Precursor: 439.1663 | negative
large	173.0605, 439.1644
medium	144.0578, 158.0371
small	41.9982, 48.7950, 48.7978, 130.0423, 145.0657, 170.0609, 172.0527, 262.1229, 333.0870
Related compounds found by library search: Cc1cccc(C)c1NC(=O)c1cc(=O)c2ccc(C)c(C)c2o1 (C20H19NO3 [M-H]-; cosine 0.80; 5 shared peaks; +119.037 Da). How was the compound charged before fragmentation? [M-H]-. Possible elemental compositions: C27H24N2O4 (-0.1 ppm), C18H26FN6O4P (-0.3 ppm), C13H26F5N6O3P (+2.6 ppm); 106 CHNOPSFCl formulas within 5 ppm. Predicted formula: C27H24N2O4. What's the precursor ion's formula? C27H23N2O4-. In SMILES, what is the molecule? Cc1cc(O)cc(C)c1C=C1C(=O)N(Cc2ccccc2)C(=O)N(Cc2ccccc2)C1=O. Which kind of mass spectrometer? Orbitrap ID-X. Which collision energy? NCE 20/60 merged.
